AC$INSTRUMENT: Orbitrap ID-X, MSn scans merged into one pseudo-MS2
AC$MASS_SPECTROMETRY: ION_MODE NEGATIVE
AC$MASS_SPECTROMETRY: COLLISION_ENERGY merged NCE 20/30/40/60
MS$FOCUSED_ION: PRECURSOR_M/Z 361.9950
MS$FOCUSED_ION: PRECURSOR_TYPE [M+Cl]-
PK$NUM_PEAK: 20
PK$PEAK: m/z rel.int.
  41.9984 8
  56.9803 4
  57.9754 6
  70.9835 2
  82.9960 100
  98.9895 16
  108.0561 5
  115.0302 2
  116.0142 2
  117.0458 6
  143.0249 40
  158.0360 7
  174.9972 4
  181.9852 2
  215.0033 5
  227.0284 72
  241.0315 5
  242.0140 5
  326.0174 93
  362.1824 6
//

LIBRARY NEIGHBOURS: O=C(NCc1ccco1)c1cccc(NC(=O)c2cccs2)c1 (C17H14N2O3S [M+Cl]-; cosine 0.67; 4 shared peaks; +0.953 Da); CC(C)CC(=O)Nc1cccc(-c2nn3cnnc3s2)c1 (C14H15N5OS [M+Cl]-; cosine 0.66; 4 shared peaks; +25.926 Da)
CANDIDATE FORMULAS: C16H4F3N3O2 (+0.1 ppm), C14H9N5OS2 (+2.3 ppm), C11H5ClF3N7 (+2.7 ppm); 45 CHNOPSFCl formulas within 5 ppm
FORMULA: C14H9N5OS2
FRAGMENTS: 326.0174 C14H8N5OS2-; 242.0140 C10H4N5OS-; 82.9960 C4H3S-; 41.9984 CNO-
GROUPS: amide, benzene ring, thiophene
SMILES: O=C(Nc1ccc(-c2nn3cnnc3s2)cc1)c1cccs1
